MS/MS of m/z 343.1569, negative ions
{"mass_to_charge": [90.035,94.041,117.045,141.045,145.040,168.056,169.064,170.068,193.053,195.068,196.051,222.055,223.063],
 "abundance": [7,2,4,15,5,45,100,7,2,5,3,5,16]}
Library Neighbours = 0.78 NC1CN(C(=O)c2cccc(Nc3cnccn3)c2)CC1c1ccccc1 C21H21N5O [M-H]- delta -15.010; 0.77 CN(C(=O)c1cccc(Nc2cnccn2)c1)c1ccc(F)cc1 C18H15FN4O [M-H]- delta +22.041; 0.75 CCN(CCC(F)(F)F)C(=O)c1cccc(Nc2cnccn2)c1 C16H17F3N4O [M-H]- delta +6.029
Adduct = [M-H]-
Candidate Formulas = C18H29FOS2 (-0.6 ppm), C21H20N4O (+1.4 ppm), C12H23F3N4O4 (-8.6 ppm); 52 CHNOPSFCl formulas within 10 ppm
Formula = C21H20N4O
Smiles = CC1CN(C(=O)c2cccc(Nc3cnccn3)c2)C1c1ccccc1
Instrument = Bruker timsTOF Pro 2
Collision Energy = 60 eV
Ccs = 185.9
